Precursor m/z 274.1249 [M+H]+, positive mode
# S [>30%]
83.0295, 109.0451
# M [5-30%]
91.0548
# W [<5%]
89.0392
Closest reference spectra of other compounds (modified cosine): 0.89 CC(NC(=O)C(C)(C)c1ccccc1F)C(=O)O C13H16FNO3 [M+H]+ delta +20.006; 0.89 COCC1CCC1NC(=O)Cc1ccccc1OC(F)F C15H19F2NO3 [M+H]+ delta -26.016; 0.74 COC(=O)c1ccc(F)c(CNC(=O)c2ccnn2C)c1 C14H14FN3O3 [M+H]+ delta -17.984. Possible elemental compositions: C10H22Cl2FN3 (+0.5 ppm), C6H17F2N7OS (-2.6 ppm), C16H16FNO2 (+4.1 ppm), C8H20FN3O4S (+6.5 ppm); 20 CHNOPSFCl formulas within 10 ppm. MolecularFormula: C16H16FNO2. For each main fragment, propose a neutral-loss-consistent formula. 109.0451 C7H6F+. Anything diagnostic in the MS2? 109.0451 = fluorobenzyl. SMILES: COc1ccccc1CC(=O)NCc1ccc(F)cc1. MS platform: Bruker timsTOF Pro 2. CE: 60 eV.
